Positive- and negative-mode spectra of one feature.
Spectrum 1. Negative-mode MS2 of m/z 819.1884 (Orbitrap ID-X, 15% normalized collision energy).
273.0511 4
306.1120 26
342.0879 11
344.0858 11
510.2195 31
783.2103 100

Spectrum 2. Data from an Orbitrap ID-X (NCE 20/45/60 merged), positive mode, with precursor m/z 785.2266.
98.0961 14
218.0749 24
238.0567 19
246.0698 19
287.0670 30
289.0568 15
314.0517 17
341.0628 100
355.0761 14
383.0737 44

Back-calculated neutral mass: 784.2190 from 819.1884 as [M+Cl]-; 784.2193 from 785.2266 as [M+H]+.
Molecular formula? C38H37ClN8O7S. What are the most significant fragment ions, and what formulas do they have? from the [M+Cl]- precursor, 783.2103 C38H36ClN8O7S-. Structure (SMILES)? Cc1sc2c(c1C)C(c1ccc(Cl)cc1)=NC(CC(=O)NCCCCNC(=O)COc1cccc3c1C(=O)N(C1CCC(=O)NC1=O)C3=O)c1nnc(C)n1-2. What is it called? dBET1.
